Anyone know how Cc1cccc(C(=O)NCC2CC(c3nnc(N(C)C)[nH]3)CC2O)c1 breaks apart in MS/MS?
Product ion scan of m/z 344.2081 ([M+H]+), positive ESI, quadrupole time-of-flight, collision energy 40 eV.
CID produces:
91.055 306 (C7H7+), 119.050 999 (C8H7O+), 121.076 27, 125.083 35 (C5H9N4+), 163.099 118 (C8H11N4+), 175.099 86 (C9H11N4+), 176.106 161 (C11H14NO+), 179.130 112 (C9H15N4+), 189.114 35 (C10H13N4+), 191.130 984 (C10H15N4+)
CCS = 186.3
